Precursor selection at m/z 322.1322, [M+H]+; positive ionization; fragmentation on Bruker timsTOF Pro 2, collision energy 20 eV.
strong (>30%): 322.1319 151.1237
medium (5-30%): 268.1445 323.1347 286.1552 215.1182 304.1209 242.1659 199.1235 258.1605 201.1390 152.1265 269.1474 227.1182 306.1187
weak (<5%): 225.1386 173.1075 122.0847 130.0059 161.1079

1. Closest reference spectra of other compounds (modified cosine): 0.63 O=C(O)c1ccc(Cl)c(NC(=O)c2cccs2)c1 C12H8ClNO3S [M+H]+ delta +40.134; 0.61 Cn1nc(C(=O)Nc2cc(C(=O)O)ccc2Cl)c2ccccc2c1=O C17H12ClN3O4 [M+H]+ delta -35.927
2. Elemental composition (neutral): C16H20ClN3O2
3. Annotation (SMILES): CCNc1cc(C)ccc1NC(=O)CCc1c(C)noc1Cl
